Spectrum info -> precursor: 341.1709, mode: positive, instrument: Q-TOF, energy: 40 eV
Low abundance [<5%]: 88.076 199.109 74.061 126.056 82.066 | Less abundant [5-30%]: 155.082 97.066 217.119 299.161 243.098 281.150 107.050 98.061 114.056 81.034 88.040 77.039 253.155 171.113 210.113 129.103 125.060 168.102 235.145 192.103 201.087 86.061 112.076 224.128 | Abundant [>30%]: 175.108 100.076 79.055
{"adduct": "[M+H]+", "formula": "C16H24N2O6", "groups": "carboxylic acid; amide; morpholine", "smiles": "C(C1CN(C(=O)C2CC3CCC2O3)CCO1)N(CC(=O)O)C(C)=O"}
